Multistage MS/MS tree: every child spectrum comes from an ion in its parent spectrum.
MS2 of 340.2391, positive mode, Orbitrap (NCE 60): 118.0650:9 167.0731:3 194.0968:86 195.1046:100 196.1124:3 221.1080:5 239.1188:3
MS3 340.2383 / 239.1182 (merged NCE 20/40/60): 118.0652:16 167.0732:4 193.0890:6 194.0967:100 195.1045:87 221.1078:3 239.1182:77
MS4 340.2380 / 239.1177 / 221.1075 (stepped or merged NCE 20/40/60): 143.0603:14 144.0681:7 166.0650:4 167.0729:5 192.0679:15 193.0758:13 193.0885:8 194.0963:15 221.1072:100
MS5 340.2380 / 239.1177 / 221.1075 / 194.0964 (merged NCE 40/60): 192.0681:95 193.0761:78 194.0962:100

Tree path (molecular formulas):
C21H30N3O+, minus C6H15N gives C15H15N2O+, minus H2O gives C15H13N2+, minus CHN gives C14H12N+
adduct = [M+H]+
formula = C21H29N3O
class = Pyridines and derivatives / Pheniramines
name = disopyramide
smiles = c1ccc(C(CCN(C(C)C)C(C)C)(C(N)=O)c2ccccn2)cc1
